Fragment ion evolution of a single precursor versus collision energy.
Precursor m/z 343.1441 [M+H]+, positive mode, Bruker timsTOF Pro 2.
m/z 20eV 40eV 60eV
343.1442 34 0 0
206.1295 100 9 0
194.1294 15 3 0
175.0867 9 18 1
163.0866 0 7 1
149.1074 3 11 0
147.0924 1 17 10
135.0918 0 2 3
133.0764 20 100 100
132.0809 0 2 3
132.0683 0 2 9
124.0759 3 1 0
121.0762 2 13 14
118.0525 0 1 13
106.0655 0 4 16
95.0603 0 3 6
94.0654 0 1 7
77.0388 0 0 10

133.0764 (C8H9N2+) becomes the base peak at high energy, while 206.1295 (C11H16N3O+) holds that role at low energy.
Which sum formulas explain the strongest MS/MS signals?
206.1295 C11H16N3O+, 194.1294 C10H16N3O+, 175.0867 C10H11N2O+, 149.1074 C9H13N2+, 147.0924 C9H11N2+, 133.0764 C8H9N2+, 121.0762 C7H9N2+, 118.0525 C7H6N2+
Formula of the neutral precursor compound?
C14H22N4O4S
Annotated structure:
c1nn(C)cc1C1C(CNS(=O)(=O)C2COC2)CCC(=O)N1C
Can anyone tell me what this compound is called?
N-{[(2S,3R)-1-methyl-2-(1-methyl-1H-pyrazol-4-yl)-6-oxopiperidin-3-yl]methyl}oxetane-3-sulfonamide
